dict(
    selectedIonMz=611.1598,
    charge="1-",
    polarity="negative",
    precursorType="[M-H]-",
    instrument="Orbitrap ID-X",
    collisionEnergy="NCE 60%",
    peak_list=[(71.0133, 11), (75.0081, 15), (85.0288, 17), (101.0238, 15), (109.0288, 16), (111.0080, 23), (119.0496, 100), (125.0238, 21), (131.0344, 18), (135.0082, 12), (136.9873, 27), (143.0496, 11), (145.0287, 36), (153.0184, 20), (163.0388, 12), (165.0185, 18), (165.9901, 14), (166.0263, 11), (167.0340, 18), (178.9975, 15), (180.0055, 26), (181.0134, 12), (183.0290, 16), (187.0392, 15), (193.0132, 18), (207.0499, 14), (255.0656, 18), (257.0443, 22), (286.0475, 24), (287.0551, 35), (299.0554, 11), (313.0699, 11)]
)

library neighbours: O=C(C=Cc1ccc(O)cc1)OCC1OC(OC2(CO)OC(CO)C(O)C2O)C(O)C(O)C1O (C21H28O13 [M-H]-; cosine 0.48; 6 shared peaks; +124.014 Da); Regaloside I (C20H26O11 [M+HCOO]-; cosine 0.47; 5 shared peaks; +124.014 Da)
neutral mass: 612.1690
candidate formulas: C25H35Cl2F5O7 (-1.5 ppm), C19H32F3N4O13P (+2.5 ppm), C22H39Cl2FN2O10S (-2.6 ppm), C27H32O16 (-3.2 ppm); 487 CHNOPSFCl formulas within 5 ppm
formula: C27H32O16
precursor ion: C27H31O16-
class: Carbohydrates and carbohydrate conjugates
groups: ketone, phenol, alcohol, benzene ring
smiles: C1(=O)C(=C(O)C=Cc2ccc(O)cc2)C(O)=C(C2OC(CO)C(O)C(O)C2O)C(=O)C1(O)C1OC(CO)C(O)C(O)C1O
name: Hydroxysafflor Yellow A
main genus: Carthamus
